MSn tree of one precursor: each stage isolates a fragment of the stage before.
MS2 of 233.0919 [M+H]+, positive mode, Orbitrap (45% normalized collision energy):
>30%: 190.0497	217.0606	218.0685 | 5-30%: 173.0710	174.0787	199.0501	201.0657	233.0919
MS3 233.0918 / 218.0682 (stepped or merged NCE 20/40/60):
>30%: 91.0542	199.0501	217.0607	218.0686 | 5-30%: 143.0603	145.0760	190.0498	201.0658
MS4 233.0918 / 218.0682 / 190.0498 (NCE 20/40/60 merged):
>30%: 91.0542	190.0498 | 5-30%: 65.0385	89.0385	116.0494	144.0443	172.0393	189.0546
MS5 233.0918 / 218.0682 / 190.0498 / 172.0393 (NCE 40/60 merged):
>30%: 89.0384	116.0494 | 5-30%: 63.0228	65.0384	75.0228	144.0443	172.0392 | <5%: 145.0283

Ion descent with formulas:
C12H13N2O3+, minus CH3 gives C11H10N2O3+, minus CH2N gives C10H8NO3+, minus H2O gives C10H6NO2+
MolecularFormula:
C12H12N2O3
2D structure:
COc1ccc(C(=O)O)cc1-c1ccnn1C
